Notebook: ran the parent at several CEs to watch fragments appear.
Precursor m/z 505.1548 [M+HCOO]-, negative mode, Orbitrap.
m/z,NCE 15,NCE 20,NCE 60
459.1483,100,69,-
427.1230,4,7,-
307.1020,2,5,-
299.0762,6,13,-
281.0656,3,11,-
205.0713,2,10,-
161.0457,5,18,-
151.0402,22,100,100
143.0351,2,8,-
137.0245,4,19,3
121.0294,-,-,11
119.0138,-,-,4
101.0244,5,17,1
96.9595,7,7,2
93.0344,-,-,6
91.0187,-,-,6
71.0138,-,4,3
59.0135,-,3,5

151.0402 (C8H7O3-) becomes the base peak at high energy, while 459.1483 (C20H27O12-) holds that role at low energy.
1. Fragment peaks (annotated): 459.1483 C20H27O12-, 299.0762 C13H15O8-, 281.0656 C13H13O7-, 161.0457 C6H9O5-, 151.0402 C8H7O3-, 137.0245 C7H5O3-, 121.0294 C7H5O2-, 101.0244 C4H5O3-
2. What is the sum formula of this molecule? C20H28O12
3. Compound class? Organic oxygen compounds > Organooxygen compounds > Carbohydrates and carbohydrate conjugates
4. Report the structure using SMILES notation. C1(OC2OC(C)C(O)C(O)C2O)C(Oc2ccccc2C(=O)OC)OC(CO)C(O)C1O
